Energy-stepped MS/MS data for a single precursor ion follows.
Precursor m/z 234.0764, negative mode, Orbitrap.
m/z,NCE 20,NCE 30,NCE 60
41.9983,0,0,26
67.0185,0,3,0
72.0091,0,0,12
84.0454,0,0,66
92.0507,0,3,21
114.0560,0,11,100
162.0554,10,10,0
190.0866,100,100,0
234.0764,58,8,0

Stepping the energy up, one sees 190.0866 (C11H12NO2-) lose its lead to 114.0560 (C5H8NO2-).
Adduct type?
[M-H]-
Interpreted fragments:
190.0866 C11H12NO2-; 162.0554 C9H8NO2-; 114.0560 C5H8NO2-; 92.0507 C6H6N-; 84.0454 C4H6NO-; 72.0091 C2H2NO2-; 41.9983 CNO-
Which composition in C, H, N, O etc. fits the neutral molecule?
C12H13NO4
SMILES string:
O=C(O)c1cccc(NC(=O)C2CCCO2)c1
